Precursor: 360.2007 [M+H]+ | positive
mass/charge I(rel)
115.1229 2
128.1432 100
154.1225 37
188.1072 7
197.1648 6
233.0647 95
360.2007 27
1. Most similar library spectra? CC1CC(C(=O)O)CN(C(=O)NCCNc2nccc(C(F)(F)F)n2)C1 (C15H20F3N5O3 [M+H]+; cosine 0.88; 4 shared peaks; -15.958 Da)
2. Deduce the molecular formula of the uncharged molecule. C16H24F3N5O
3. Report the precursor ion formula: C16H25F3N5O+
4. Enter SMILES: CC1(C)CCCN(C(=O)NCCNc2nccc(C(F)(F)F)n2)CC1
5. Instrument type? Orbitrap ID-X
6. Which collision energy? NCE 20%
